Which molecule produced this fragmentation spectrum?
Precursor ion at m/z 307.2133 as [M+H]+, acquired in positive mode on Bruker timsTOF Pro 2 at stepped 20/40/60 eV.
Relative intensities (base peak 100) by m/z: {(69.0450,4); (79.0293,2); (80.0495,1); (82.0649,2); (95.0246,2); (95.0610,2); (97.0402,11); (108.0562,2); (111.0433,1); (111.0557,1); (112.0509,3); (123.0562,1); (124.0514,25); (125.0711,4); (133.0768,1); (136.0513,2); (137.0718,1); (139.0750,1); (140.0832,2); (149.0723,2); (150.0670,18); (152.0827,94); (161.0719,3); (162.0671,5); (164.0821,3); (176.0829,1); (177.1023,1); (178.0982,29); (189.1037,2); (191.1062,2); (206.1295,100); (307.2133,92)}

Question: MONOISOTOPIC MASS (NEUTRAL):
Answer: 306.2056
Question: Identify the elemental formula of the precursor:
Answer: C16H27N4O2+
Question: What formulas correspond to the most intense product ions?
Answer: 206.1295 C11H16N3O+, 178.0982 C9H12N3O+, 152.0827 C7H10N3O+, 150.0670 C7H8N3O+, 124.0514 C5H6N3O+
Question: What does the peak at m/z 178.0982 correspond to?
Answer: C9H12N3O+
Question: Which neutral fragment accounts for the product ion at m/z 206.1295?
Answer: C5H11NO
Question: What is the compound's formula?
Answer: C16H26N4O2
Question: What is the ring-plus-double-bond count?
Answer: 6
Question: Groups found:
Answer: secondary amine; aniline nitrogen; piperidine
Question: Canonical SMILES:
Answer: CCn1ccnc(N2CCC(NC3CCCOC3)CC2)c1=O
